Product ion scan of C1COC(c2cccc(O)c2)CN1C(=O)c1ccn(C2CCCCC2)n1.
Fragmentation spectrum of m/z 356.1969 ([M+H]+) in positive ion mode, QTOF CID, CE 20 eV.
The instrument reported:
274.119 ... 100 C14H16N3O3+, 138.067 ... 19 C6H8N3O+, 356.198 ... 10 C20H26N3O3+, 162.092 ... 6 C10H12NO+, 180.103 ... 5 C10H14NO2+, 139.051 ... 3, 256.109 ... 2 C14H14N3O2+, 201.066 ... 2 C11H9N2O2+
CCS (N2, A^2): 188.2
